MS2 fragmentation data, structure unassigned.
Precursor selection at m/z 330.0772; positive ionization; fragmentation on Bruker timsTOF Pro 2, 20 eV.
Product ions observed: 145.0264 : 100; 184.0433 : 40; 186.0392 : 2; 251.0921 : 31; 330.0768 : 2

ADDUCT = [M+H]+
FORMULA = C15H14F3NO2S
SMILES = c1(C)ccc(NCc2cc(F)c(F)c(F)c2)cc1S(C)(=O)=O
